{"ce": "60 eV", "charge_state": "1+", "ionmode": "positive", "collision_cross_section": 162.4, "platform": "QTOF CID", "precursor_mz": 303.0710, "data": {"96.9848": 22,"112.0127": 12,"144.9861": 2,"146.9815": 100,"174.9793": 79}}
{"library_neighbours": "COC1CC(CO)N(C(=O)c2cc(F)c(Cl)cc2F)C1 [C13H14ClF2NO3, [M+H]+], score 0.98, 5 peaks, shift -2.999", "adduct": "[M+H]+", "formula": "C13H13ClF2N2O2", "precursor_ion": "C13H14ClF2N2O2+", "fragments": "146.9815 C6H2ClF2+; 112.0127 C6H2F2+", "rdbe": "7", "smiles": "CC1CN(C(=O)c2cc(F)c(Cl)cc2F)CC1C(N)=O"}
